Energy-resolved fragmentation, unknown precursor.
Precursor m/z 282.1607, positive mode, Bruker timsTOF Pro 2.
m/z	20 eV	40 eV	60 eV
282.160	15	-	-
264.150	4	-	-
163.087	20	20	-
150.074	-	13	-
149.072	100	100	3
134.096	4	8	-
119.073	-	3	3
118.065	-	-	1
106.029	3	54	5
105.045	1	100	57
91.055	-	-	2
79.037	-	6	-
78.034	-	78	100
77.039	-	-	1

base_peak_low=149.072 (C8H9N2O+); base_peak_high=78.034 (C5H4N+)
Precursor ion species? [M+H]+. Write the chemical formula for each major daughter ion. 163.087 C9H11N2O+, 149.072 C8H9N2O+, 106.029 C6H4NO+, 105.045 C6H5N2+, 78.034 C5H4N+. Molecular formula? C17H19N3O. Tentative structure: CN1CCN(C(=O)c2ccccn2)C(c2ccccc2)C1. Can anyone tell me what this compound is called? 4-methyl-2-phenyl-1-(pyridine-2-carbonyl)piperazine.
